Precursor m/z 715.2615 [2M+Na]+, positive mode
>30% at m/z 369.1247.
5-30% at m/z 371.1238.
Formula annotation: C18H22N2O3S
Rings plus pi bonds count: 9
Instrument: Bruker timsTOF Pro 2
CE: 20/40/60 eV combined
CCS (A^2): 251.9
